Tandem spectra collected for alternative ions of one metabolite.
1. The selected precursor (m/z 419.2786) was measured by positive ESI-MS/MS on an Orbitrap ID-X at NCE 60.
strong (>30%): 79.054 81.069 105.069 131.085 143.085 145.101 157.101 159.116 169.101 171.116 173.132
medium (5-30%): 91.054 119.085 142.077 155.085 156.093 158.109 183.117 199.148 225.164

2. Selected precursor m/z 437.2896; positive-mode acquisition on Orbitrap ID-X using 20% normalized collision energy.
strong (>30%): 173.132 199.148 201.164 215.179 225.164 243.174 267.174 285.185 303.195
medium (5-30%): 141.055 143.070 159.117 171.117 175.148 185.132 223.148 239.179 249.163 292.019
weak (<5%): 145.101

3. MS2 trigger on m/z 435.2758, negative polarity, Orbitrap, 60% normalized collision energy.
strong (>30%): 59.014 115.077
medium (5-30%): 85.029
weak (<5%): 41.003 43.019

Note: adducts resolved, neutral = 436.2819 from 419.2786 as [M+H-H2O]+; 436.2823 from 437.2896 as [M+H]+; 436.2831 from 435.2758 as [M-H]-.
Formula	C25H40O6
Fragments	from the [M-H]- precursor, 115.077 C6H11O2-, 85.029 C4H5O2-, 59.014 C2H3O2-, 41.003 C2HO-
Class	Organic acids and derivatives > Hydroxy acids and derivatives > Medium-chain hydroxy acids and derivatives
Smiles	CCC(C)(C)C(=O)OC1CC(C)C=C2C=CC(C)C(CCC(O)CC(O)CC(=O)O)C21
Name	Simvastatin acid
